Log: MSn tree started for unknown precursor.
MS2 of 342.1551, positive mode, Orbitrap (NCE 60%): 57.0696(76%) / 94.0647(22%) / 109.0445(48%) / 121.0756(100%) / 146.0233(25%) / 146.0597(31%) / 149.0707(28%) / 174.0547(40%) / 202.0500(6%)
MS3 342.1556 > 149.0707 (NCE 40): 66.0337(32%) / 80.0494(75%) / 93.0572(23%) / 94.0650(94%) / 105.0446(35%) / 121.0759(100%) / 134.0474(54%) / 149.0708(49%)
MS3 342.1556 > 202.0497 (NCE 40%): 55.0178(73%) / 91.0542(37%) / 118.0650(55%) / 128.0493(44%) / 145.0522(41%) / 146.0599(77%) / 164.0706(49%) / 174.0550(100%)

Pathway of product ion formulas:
C17H20N5O3+ -(C9H11N3O2)-> C8H9N2O+
C17H20N5O3+ -(C6H12N4)-> C11H8NO3+
Question: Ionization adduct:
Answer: [M+H]+
Question: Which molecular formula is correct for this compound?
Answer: C17H19N5O3
Question: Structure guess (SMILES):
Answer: CN1C(=O)CC(C(=O)Nc2cccc(C(N)=O)c2)C1c1ccnn1C
